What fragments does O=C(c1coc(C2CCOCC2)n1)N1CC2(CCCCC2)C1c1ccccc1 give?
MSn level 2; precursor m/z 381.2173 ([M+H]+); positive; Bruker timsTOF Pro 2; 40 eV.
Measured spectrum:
- LARGE (>30%): 180.066
- MEDIUM (5-30%): 117.071	152.072	198.077	209.093
- SMALL (<5%): 124.076	143.087	150.056	162.056
Collision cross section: 198.8
